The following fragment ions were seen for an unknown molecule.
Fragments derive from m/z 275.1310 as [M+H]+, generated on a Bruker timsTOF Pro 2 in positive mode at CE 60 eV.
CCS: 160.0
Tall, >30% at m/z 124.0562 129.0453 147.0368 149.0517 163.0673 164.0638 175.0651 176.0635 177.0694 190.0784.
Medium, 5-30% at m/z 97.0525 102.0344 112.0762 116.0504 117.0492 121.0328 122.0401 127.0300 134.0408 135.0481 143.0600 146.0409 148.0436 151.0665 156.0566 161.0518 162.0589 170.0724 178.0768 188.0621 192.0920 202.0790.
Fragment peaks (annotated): 190.0784 C10H9FN3+, 176.0635 C9H7FN3+, 164.0638 C8H7FN3+, 149.0517 C8H6FN2+, 147.0368 C8H4FN2+. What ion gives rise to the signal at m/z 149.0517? C8H6FN2+. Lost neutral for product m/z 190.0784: C4H7NO. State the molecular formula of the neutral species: C14H15FN4O. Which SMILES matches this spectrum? CC1C(=O)N(C)CCN1c1ncnc2c(F)cccc12.
